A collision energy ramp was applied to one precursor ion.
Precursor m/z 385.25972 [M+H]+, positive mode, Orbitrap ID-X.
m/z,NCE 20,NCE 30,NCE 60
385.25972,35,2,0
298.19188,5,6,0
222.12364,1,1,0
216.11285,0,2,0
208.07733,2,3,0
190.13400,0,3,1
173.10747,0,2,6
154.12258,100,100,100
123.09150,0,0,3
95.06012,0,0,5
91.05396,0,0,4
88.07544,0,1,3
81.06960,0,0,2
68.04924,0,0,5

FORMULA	C22H32N4O2
SMILES	Cn1nccc1C1=CC2CCC(C1)N2C(=O)CC1(N2CCOCC2)CCCC1
